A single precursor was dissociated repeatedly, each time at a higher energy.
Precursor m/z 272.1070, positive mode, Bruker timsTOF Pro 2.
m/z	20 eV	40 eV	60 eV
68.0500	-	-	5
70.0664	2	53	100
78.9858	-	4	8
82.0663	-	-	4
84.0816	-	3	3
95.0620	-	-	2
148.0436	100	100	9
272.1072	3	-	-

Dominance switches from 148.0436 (C5H10NO2S+) to 70.0664 (C4H8N+) across the collision energy range.
{"adduct": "[M+H]+", "fragments": "148.0436 C5H10NO2S+; 70.0664 C4H8N+", "formula": "C11H17N3O3S", "smiles": "CC1CC1c1nc(C2CCCN2S(C)(=O)=O)no1", "name": "3-(1-methanesulfonylpyrrolidin-2-yl)-5-(2-methylcyclopropyl)-1,2,4-oxadiazole"}
